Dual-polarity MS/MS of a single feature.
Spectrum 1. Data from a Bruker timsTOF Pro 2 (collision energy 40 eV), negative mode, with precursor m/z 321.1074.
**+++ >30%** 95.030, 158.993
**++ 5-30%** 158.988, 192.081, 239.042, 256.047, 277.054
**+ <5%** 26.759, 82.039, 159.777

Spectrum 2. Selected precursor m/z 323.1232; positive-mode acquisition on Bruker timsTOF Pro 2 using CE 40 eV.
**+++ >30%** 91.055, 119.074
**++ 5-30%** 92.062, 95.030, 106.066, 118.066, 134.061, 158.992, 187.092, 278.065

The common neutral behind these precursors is 322.1147 from 321.1074 as [M-H]-, 322.1159 from 323.1232 as [M+H]+.
What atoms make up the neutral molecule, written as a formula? C16H19FN2O2S. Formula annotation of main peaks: from the [M-H]- precursor, 158.993 C6H4FO2S-, 95.030 C6H4F-. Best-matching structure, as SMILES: Cc1ccc(CN(C)C)cc1NS(=O)(=O)c1ccccc1F.
